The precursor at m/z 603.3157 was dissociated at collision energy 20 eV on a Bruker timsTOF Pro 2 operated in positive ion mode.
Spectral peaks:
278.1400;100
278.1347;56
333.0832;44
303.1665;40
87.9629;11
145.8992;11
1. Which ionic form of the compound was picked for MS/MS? [2M+H]+
2. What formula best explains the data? C15H19N5O2
